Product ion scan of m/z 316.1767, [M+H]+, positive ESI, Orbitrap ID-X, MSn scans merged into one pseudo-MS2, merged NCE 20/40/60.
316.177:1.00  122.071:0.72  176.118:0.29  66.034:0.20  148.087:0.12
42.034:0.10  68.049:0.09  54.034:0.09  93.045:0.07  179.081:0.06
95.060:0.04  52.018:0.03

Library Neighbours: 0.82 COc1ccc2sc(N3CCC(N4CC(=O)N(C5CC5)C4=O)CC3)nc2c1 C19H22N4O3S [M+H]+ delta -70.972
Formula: C16H21N5O2
Fragments: 176.118 C10H14N3+; 148.087 C8H10N3+; 122.071 C6H8N3+; 93.045 C5H5N2+; 68.049 C4H6N+; 66.034 C4H4N+; 54.034 C3H4N+; 42.034 C2H4N+
Smiles: Cc1cc(N2CCC(N3CC(=O)N(C4CC4)C3=O)CC2)ncn1
